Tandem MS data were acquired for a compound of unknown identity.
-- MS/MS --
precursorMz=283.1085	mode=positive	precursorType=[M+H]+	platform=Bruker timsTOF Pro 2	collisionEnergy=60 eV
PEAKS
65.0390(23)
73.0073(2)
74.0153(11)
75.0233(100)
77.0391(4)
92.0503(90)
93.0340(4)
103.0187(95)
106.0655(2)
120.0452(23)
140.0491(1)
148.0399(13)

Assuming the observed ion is [M+H]+, M is 283.1085 - 1.0073 = 282.1012 Da.
Note: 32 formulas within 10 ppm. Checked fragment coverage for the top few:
C9H14N8OS +0.3 ppm, 100%
C13H15FN2O4 -1.3 ppm, 100%
C16H14N2O3 +2.8 ppm, 100%
C11H15ClN6O +5.8 ppm, 100%
Coverage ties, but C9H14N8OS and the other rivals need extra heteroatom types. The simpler C16H14N2O3 is right (+2.8 ppm; RDBE 11).
Fragment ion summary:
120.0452 C7H6NO+, loss of C9H9NO2
103.0187 C7H3O+, loss of C9H12N2O2
92.0503 C6H6N+, loss of C10H9NO3
75.0233 C6H3+, loss of C10H12N2O3
65.0390 C5H5+, loss of C11H10N2O3
Fragment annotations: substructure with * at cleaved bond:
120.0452 *c1cccc(C(N)=O)c1
Answer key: 3-(3,4-dihydro-2H-1,4-benzoxazine-4-carbonyl)benzamide (C16H14N2O3); SMILES NC(=O)c1cccc(C(=O)N2CCOc3ccccc32)c1
